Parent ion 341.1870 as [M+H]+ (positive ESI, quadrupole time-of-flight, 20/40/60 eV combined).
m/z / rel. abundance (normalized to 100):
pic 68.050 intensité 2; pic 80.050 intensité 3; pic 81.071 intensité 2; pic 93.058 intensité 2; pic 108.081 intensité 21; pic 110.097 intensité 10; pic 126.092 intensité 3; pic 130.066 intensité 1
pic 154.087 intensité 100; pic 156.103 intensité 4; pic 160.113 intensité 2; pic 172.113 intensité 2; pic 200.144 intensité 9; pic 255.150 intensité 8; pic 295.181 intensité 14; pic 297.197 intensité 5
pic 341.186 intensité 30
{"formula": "C20H24N2O3", "groups": "carboxylic acid; amide; tertiary amine; benzene ring; pyrrolidine", "smiles": "O=C(O)C1CCC(C(=O)N2CC3(CCC3)c3ccccc32)N1C1CC1"}
